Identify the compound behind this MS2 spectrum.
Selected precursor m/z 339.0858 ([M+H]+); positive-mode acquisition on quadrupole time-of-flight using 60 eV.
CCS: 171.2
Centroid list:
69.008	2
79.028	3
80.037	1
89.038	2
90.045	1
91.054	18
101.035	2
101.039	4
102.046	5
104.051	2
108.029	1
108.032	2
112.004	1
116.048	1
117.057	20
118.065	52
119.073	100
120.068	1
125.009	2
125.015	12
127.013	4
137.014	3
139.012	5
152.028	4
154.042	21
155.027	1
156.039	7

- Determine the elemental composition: C14H15ClN4O4
- Which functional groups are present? amide; methoxy; nitro; benzene ring; pyrazole; aryl chloride
- Resolved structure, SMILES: COC(CNC(=O)c1n[nH]c(C)c1[N+](=O)[O-])c1cccc(Cl)c1
- Proposed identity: N-[2-(3-chlorophenyl)-2-methoxyethyl]-5-methyl-4-nitro-1H-pyrazole-3-carboxamide
